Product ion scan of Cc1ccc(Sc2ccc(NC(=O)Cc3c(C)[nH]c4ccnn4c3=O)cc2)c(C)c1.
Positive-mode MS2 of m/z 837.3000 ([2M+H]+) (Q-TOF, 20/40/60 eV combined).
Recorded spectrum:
162.067 <53> (C8H8N3O+);
190.062 <100> (C9H8N3O2+);
191.058 <6>
